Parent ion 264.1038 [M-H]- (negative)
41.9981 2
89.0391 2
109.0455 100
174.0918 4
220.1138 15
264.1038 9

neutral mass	265.1114
candidate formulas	C11H21Cl2N3 (-0.7 ppm), C14H16FNO3 (-1.3 ppm), C17H15NO2 (+3.0 ppm), C9H16F5NO2 (+3.6 ppm); 10 CHNOPSFCl formulas within 5 ppm
formula	C14H16FNO3
precursor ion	C14H15FNO3-
fragments	220.1138 C13H15FNO-, 174.0918 C11H12NO-, 109.0455 C7H6F-
diagnostic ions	41.9981 = cyanate
groups	carboxylic acid; amide; benzene ring; pyrrolidine; aryl fluoride
smiles	N1(C(=O)c2ccc(C)cc2F)CCC(C)(C(=O)O)C1
name	1-(2-fluoro-4-methylbenzoyl)-3-methylpyrrolidine-3-carboxylic acid
instrument	Orbitrap ID-X
collision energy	NCE 30
